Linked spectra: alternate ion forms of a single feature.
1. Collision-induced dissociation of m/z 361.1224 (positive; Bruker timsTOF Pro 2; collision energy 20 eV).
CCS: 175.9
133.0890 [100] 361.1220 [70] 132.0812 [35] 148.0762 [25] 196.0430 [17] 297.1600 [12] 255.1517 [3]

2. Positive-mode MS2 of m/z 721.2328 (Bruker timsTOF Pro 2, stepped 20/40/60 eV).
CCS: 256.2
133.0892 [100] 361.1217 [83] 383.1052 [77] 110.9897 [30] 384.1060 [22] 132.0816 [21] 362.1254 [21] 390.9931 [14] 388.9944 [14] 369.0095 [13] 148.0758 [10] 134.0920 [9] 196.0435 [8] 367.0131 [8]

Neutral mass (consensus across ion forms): 360.1151 from 361.1224 as [M+H]+; 360.1128 from 721.2328 as [2M+H]+
FORMULA	C18H20N2O4S
FRAGMENTS	from the [2M+H]+ precursor, 361.1217 C18H21N2O4S+, 196.0435 C9H10NO2S+, 148.0758 C9H10NO+, 133.0892 C9H11N+, 132.0816 C9H10N+
SMILES	N1(S(=O)(=O)c2cc(NC(C)=O)ccc2OC)CCCc2ccccc21
